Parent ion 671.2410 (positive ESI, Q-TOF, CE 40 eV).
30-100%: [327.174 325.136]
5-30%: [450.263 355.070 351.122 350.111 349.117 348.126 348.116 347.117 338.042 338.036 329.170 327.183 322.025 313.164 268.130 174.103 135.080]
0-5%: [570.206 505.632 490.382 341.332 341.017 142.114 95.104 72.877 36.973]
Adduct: [2M+Na]+
Neutral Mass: 324.1256
Formula: C14H20N4O3S
Name: 5-(2-methanesulfonylpropan-2-yl)-2-[(3-methoxy-2-methylphenyl)methyl]-2H-1,2,3,4-tetrazole
Smiles: COc1cccc(Cn2nnc(C(C)(C)S(C)(=O)=O)n2)c1C
